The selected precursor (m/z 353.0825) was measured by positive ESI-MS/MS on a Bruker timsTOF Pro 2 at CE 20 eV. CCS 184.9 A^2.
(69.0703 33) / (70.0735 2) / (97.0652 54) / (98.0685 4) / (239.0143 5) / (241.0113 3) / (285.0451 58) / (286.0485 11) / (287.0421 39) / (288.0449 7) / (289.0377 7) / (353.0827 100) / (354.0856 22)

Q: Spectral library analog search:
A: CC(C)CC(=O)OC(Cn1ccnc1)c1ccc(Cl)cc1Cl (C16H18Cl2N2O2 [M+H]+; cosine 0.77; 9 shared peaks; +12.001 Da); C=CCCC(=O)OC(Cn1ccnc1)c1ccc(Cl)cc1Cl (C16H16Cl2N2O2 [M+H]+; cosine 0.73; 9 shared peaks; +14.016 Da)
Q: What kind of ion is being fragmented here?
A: [M+H]+
Q: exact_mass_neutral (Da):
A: 352.0745
Q: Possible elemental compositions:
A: C17H18Cl2N2O2 (+2.0 ppm), C12H23ClF2O3S2 (+2.0 ppm), C12H16Cl2F2N6 (-8.3 ppm); 136 CHNOPSFCl formulas within 10 ppm
Q: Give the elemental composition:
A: C17H18Cl2N2O2
Q: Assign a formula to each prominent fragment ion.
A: 285.0451 C14H15Cl2O2+, 97.0652 C6H9O+, 69.0703 C5H9+
Q: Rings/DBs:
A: 9
Q: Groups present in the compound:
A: ester; benzene ring; imidazole; aryl chloride
Q: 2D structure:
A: O=C(OC(Cn1ccnc1)c1ccc(Cl)cc1Cl)C1CCCC1
Q: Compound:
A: 1-(2,4-dichlorophenyl)-2-(1H-imidazol-1-yl)ethyl cyclopentanecarboxylate
